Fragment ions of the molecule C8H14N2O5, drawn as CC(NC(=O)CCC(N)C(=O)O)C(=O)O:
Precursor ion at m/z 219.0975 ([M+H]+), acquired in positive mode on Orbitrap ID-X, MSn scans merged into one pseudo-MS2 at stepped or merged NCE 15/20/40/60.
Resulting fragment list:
41.0386 / 4 | 42.0339 / 12 | 44.0495 / 100 | 56.0494 / 16 | 57.0335 / 2 | 67.0416 / 2 | 70.0287 / 19 | 82.0651 / 22 | 84.0443 / 69 | 85.0283 / 6 | 90.0550 / 66 | 110.0600 / 16 | 128.0706 / 20 | 130.0499 / 23 | 156.0655 / 28 | 202.0713 / 17 | 219.0981 / 16
